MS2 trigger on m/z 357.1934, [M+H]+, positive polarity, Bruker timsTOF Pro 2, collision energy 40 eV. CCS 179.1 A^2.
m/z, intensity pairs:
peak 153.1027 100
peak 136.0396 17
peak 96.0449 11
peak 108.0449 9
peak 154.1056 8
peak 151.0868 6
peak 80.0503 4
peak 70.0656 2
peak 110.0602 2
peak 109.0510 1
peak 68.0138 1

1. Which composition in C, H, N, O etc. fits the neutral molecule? C19H24N4O3
2. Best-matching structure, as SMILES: CN(C)Cc1cc(OC2CCN(C(=O)c3conc3C3CC3)C2)ccn1
